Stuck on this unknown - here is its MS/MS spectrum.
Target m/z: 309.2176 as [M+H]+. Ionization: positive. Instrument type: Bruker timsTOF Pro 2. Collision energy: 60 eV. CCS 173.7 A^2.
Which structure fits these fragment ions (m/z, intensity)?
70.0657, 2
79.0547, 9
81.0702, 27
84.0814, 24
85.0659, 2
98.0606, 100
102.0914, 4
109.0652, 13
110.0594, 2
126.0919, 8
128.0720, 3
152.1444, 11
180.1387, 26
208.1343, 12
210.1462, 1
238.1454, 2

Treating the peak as [M+H]+ leaves a neutral of 309.2176 - 1.0073 = 308.2103 Da.
formula_candidates=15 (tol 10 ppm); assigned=C17H28N2O3; error=+1.1 ppm; rdbe=5
Top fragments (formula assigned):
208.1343 C12H18NO2+, loss of C5H11NO
180.1387 C11H18NO+, loss of C6H11NO2
152.1444 C10H18N+, loss of C7H11NO3
126.0919 C7H12NO+, loss of C10H17NO2
109.0652 C7H9O+, loss of C10H20N2O2
98.0606 C5H8NO+, loss of C12H21NO2
84.0814 C5H10N+, loss of C12H19NO3; tetrahydropyridinium (piperidine type)
81.0702 C6H9+, loss of C11H20N2O3
79.0547 C6H7+, loss of C11H22N2O3
Output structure O=C(C1CCCCC1C(=O)N1CCCC(O)C1)N1CCCC1, formula C17H28N2O3.
